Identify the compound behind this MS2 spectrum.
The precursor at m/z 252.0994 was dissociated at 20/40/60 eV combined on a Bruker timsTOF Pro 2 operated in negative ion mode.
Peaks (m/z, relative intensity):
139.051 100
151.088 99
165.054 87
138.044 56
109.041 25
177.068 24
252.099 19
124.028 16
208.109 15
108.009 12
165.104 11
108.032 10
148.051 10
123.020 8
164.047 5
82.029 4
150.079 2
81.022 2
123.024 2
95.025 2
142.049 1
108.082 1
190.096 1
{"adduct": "[M-H]-", "neutral_mass": "253.1063", "precursor_ion": "C11H14N3O4-", "fragments": "139.051 C6H7N2O2-; 138.044 C6H6N2O2-; 109.041 C5H5N2O-", "formula": "C11H15N3O4", "rdbe": "6", "groups": "carboxylic acid, amide", "smiles": "CC(C)C(NC(=O)c1ccc(=O)n(C)n1)C(=O)O"}
